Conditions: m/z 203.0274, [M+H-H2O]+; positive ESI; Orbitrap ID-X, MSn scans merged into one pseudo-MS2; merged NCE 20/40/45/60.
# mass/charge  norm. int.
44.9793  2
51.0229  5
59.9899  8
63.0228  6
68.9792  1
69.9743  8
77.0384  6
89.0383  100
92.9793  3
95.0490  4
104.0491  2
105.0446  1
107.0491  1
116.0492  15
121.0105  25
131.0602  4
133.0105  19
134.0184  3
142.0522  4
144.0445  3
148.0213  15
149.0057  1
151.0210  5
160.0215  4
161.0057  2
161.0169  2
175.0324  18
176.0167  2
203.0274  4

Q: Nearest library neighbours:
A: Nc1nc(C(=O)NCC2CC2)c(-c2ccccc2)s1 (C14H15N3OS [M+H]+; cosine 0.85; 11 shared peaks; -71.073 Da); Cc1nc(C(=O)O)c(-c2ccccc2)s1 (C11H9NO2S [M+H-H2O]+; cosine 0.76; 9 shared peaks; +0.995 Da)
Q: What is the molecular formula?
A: C10H8N2O2S
Q: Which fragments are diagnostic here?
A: 77.0384 = phenyl
Q: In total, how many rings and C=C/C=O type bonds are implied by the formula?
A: 8
Q: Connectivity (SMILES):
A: Nc1nc(C(=O)O)c(-c2ccccc2)s1
